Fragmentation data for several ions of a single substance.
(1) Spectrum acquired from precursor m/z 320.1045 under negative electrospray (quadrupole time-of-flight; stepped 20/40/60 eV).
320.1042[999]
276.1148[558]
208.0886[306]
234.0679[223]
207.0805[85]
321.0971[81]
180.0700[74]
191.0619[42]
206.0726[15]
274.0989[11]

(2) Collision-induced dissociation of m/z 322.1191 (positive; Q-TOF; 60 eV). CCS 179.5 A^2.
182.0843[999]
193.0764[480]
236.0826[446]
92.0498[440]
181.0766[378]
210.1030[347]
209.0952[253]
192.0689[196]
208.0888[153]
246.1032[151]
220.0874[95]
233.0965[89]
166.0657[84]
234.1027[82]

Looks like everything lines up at 321.1118 from 320.1045 as [M-H]-; 321.1118 from 322.1191 as [M+H]+ neutral.
{"formula": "C18H15N3O3", "fragments": "from the [M+H]+ precursor, 236.0826 C14H10N3O+; 210.1030 C13H12N3+; 193.0764 C13H9N2+; 192.0689 C13H8N2+; 92.0498 C6H6N+", "smiles": "O=C(O)C1CC1C(=O)Nc1cccc(-c2nc3ccccc3[nH]2)c1"}
